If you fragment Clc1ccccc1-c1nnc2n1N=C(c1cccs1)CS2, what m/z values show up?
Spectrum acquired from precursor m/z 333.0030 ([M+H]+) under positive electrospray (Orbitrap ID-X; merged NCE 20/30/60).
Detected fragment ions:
• 333.0028 <79> (C14H10ClN4S2+)
• 224.0044 <100> (C9H7ClN3S+)
• 194.9779 <8> (C8H4ClN2S+)
• 180.0323 <6> (C8H7ClN3+)
• 153.9777 <4> (C6H4NS2+)
• 138.0103 <47>
• 137.0025 <14>
• 87.0009 <14>
• 59.9901 <7>
• 58.9949 <9>
• 57.9871 <5> (C2H2S+)
